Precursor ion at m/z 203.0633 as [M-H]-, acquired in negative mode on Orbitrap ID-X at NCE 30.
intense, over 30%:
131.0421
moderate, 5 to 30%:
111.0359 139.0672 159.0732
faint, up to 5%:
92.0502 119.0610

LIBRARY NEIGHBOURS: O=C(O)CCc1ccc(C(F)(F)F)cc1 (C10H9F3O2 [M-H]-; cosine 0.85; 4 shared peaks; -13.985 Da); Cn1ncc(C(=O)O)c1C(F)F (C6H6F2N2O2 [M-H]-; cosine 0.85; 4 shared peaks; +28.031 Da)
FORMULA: C8H10F2N2O2
FRAGMENTS: 159.0732 C7H9F2N2-, 139.0672 C7H8FN2-, 131.0421 C5H5F2N2-, 119.0610 C7H7N2-, 111.0359 C5H4FN2-
NEUTRAL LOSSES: CO2 (carbon dioxide) to 159.0732
GROUPS: carboxylic acid, pyrazole
SMILES: c1(C(F)F)cc(C)n(C(C)C(=O)O)n1
NAME: 2-[3-(difluoromethyl)-5-methyl-1H-pyrazol-1-yl]propanoic acid
